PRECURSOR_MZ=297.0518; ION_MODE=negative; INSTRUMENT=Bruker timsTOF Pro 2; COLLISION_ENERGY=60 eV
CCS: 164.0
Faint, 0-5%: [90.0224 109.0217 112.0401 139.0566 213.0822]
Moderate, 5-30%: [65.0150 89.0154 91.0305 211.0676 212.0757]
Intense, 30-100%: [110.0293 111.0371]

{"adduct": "[M-H]-", "formula": "C13H12F2N2O2S", "fragments": "91.0305 C5H3N2-", "rdbe": "8", "smiles": "Cc1cc(S(=O)(=O)Nc2ccncc2F)cc(C)c1F"}
